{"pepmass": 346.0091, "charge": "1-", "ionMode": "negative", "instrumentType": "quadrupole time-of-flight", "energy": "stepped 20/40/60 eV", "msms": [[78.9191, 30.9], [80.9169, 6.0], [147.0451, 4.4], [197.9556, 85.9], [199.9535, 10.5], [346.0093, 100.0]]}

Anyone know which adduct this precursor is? [M-H]-
Elemental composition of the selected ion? C16H13BrNO3-
Exercise: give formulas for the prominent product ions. 197.9556 C7H5BrNO-; 147.0451 C9H7O2-; 78.9191 Br-
Signature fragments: 78.9191 = bromide
Molecular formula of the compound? C16H14BrNO3
double_bond_equivalents: 10
Annotated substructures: carboxylic acid; amide; benzene ring; aryl bromide
Annotation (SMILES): O=C(O)CC(NC(=O)c1ccccc1Br)c1ccccc1
